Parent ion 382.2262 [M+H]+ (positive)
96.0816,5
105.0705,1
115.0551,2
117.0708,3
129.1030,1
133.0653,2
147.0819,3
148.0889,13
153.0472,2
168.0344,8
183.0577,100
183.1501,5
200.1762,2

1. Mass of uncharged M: 381.2183
2. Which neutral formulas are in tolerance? C20H32ClN3O2 (+1.6 ppm), C18H31N5O2S (-2.4 ppm), C12H29FN9O2P (+6.1 ppm), C21H35NOS2 (+7.7 ppm); 38 CHNOPSFCl formulas within 10 ppm
3. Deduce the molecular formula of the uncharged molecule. C20H32ClN3O2
4. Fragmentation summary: 183.1501 C10H19N2O+; 183.0577 C10H12ClO+; 117.0708 C9H9+; 96.0816 C6H10N+
5. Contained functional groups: amide; methoxy; secondary amine; tertiary amine; benzene ring; piperidine; aryl chloride
6. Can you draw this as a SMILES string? CCCNC(=O)CN1CCC(NC(C)c2cc(C)c(OC)c(Cl)c2)CC1
7. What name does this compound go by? 2-(4-{[1-(3-chloro-4-methoxy-5-methylphenyl)ethyl]amino}piperidin-1-yl)-N-propylacetamide
8. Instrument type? Bruker timsTOF Pro 2
9. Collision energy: 40 eV
10. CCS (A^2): 197.4
